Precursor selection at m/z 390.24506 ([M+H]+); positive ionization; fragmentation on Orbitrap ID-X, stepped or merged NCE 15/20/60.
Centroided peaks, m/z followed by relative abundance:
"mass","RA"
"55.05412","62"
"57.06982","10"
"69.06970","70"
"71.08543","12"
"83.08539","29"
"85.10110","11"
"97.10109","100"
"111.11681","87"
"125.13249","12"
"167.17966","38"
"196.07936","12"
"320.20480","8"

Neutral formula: C23H35NO2S
Likely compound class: Anilides
What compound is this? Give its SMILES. CCC(CC)CC1(C(=O)Nc2ccccc2SC(=O)C(C)C)CCCCC1
What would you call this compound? Dalcetrapib
